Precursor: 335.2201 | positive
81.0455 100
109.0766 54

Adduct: [M+H]+
Neutral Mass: 334.2117
Formula: C16H26N6O2
Fragments: 109.0766 C6H9N2+; 81.0455 C4H5N2+
Groups: alcohol; secondary amine; pyrazole
Smiles: CCn1cc(CNCC2CC(c3nn(C)c(=O)n3C)CC2O)cn1
Instrument: Bruker timsTOF Pro 2
Collision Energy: 60 eV
Ccs: 194.3
